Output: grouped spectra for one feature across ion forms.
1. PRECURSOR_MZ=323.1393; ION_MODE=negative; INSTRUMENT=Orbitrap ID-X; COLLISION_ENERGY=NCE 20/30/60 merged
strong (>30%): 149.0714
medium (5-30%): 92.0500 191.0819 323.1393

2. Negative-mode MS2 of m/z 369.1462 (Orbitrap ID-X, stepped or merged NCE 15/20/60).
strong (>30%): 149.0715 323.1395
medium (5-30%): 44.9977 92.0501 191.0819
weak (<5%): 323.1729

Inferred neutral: 324.1466 from 323.1393 as [M-H]-; 324.1480 from 369.1462 as [M+HCOO]-
{"formula": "C19H20N2O3", "fragments": "from the [M-H]- precursor, 191.0819 C10H11N2O2-, 149.0714 C8H9N2O-, 92.0500 C6H6N-", "smiles": "CNC(=O)c1cccc(NC(=O)CC2OCCc3ccccc32)c1"}
